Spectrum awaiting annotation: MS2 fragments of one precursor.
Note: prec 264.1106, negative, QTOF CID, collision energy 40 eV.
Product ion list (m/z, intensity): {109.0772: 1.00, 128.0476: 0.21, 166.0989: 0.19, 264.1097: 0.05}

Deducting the [M-H]- adduct from the precursor gives 264.1106 + 1.0073 = 265.1179 Da.
10 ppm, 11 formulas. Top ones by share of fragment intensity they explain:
C11H15N5O3 +1.5 ppm, 100%
C9H17F2N5S +2.3 ppm, 86%
C8H16FN5O4 -2.9 ppm, 100%
C9H20N3O4P -4.8 ppm, 100%
Tied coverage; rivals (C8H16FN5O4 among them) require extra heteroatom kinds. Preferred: C11H15N5O3, +1.5 ppm, RDBE 7.
My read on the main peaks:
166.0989 C8H12N3O-, loss of C3H2N2O2
128.0476 C4H6N3O2-, loss of C7H8N2O
109.0772 C6H9N2-, loss of C5H5N3O3
So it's CCc1c(C(=O)N(C)Cc2noc(O)n2)cnn1C, which fits C11H15N5O3.
